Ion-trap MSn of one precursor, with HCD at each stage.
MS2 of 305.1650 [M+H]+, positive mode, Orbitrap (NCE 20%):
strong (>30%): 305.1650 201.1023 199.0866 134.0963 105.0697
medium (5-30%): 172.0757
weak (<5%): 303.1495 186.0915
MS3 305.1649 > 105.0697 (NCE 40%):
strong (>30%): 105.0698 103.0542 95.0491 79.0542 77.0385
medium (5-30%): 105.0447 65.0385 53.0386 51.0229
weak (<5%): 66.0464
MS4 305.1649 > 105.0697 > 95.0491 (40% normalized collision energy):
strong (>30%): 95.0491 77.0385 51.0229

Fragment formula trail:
C20H21N2O+ -(C12H12N2O)-> C8H9+
1. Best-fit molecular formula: C20H20N2O
2. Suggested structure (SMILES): Cc1ccc(CN2CCc3[nH]c4ccccc4c(=O)c3C2)cc1
